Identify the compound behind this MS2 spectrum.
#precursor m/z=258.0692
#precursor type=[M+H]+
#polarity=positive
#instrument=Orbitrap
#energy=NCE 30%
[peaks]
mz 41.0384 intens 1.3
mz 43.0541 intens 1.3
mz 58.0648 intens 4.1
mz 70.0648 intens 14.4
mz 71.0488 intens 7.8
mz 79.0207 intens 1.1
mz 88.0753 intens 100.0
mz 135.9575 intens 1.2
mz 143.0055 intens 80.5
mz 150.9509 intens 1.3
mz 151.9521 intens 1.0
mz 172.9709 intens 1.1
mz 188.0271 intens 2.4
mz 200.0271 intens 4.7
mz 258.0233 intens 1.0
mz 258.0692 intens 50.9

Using [M+H]+, the arithmetic 258.0692 - 1.0073 gives 257.0619 Da for M.
Elemental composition C12H13ClFNO2 (+0.2 ppm, RDBE 6), picked from 11 formulas within 5 ppm.
Main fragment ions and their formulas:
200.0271 C9H8ClFNO+, loss of C3H6O
143.0055 C7H5ClF+, loss of C5H9NO2
88.0753 C4H10NO+, loss of C8H4ClFO
71.0488 C4H7O+, loss of C8H7ClFNO
70.0648 C4H8N+, loss of C8H6ClFO2
58.0648 C3H8N+, loss of C9H6ClFO2
Taken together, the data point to O=C(Cc1c(F)cccc1Cl)N1CC(CO)C1 (C12H13ClFNO2).
